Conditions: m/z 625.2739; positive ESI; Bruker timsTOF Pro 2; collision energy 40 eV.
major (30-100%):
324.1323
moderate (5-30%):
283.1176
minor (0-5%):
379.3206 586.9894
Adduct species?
[2M+Na]+
Formula:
C16H19N3O3
